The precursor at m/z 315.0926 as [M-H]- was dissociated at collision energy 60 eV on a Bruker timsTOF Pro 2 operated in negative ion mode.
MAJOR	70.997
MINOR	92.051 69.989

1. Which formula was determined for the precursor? C15H15N4O2S-
2. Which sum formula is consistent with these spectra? C15H16N4O2S
3. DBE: 10
4. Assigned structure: Cc1nnsc1C(=O)NC1CCCN(c2ccccc2)C1=O
